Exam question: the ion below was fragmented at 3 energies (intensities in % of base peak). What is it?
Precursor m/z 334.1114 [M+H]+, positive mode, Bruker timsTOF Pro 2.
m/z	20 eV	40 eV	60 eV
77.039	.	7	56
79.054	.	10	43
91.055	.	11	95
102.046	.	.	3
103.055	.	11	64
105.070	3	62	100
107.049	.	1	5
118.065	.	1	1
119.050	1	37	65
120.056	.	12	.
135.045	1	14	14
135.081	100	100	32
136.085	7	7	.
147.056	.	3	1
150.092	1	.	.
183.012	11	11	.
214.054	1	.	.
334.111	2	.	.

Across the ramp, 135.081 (C9H11O+) is the base peak at the low end and 105.070 (C8H9+) at the high end.
Question: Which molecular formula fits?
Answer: C17H19NO4S
Question: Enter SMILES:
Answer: COc1ccccc1CCNS(=O)(=O)c1ccc2c(c1)CCO2
